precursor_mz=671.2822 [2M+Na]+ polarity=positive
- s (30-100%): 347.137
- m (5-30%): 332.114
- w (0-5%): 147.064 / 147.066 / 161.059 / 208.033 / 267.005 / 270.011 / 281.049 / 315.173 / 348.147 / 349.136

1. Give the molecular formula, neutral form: C19H20N2O3
2. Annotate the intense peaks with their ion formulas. 347.137 C19H20N2NaO3+
3. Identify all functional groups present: amide; methoxy; benzene ring; indole
4. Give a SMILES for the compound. COc1ccc(OC)c(CNC(=O)c2cn(C)c3ccccc23)c1
5. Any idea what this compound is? N-[(2,5-dimethoxyphenyl)methyl]-1-methyl-1H-indole-3-carboxamide
6. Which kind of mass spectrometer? Bruker timsTOF Pro 2
7. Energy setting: 60 eV
8. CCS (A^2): 248.5
